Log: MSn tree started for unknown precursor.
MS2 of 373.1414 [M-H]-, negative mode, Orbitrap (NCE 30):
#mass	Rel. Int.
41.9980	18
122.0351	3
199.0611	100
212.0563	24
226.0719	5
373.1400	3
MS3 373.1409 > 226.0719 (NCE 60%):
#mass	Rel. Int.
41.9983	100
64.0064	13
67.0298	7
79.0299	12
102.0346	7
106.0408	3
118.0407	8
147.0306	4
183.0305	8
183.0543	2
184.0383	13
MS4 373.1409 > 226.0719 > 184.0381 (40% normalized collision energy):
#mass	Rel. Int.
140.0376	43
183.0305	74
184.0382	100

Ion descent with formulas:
C20H17N6O2- -(C9H9NO)-> C11H8N5O- -(C2H4N)-> C9H4N4O-
{"formula": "C20H18N6O2", "class": "Benzenoids > Benzene and substituted derivatives > Anilides", "smiles": "Cc1ccc(C)c(NC(=O)Cn2cnc(-c3noc(-c4ccncc4)n3)c2)c1"}
